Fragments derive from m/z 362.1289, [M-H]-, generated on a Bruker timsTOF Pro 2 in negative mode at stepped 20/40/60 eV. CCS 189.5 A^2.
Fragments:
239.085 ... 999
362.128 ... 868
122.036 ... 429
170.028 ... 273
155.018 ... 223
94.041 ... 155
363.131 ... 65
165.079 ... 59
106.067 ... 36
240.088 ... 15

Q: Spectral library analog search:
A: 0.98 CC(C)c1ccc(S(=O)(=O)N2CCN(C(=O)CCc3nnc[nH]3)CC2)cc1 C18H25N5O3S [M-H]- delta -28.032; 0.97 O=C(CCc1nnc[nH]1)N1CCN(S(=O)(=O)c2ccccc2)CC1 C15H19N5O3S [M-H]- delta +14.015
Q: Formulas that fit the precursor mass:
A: C16H21N5O3S (-0.9 ppm), C16H27ClNO4P (-1.2 ppm), C9H21F3N7O3P (-9.3 ppm); 86 CHNOPSFCl formulas within 10 ppm
Q: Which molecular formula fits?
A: C16H21N5O3S
Q: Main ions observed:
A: 239.085 C11H15N2O2S-; 170.028 C7H8NO2S-; 155.018 C7H7O2S-; 122.036 C5H4N3O-; 94.041 C4H4N3-
Q: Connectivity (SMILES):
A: c1cc(C)ccc1S(=O)(=O)N1CCN(C(=O)CCc2nnc[nH]2)CC1
